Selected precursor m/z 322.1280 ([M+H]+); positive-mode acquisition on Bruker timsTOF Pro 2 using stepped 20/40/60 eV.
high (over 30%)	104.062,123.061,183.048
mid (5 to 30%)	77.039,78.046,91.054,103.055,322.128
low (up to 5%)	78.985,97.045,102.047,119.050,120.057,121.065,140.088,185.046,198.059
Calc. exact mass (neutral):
321.1199
Possible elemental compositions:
C17H20FNO2S (+2.6 ppm), C10H21F2NO8 (-8.7 ppm), C8H19F3N5O3P (+9.2 ppm); 45 CHNOPSFCl formulas within 10 ppm
Based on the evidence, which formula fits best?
C17H20FNO2S
Formula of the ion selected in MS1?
C17H21FNO2S+
Substructure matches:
sulfone; secondary amine; benzene ring; aryl fluoride
Tentative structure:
Cc1ccc(CNC(CS(C)(=O)=O)c2ccccc2)cc1F
